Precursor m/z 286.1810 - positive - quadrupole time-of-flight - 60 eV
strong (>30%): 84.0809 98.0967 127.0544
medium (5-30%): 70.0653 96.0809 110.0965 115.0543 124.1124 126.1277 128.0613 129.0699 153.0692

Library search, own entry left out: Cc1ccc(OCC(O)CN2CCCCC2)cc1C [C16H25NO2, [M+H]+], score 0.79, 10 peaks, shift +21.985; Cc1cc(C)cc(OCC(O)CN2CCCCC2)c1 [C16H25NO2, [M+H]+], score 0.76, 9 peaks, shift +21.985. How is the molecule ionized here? [M+H]+. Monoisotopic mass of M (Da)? 285.1729. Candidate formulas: C18H23NO2 (+3.0 ppm), C8H24FN7OS (-3.5 ppm), C15H27NO2S (-8.9 ppm); 14 CHNOPSFCl formulas within 10 ppm. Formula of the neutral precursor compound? C18H23NO2. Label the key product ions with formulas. 128.0613 C10H8+; 127.0544 C10H7+; 98.0967 C6H12N+; 84.0809 C5H10N+; 70.0653 C4H8N+. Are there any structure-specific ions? 84.0809 = tetrahydropyridinium (piperidine type). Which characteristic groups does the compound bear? alcohol, tertiary amine, benzene ring, piperidine. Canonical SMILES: OC(COc1ccc2ccccc2c1)CN1CCCCC1.
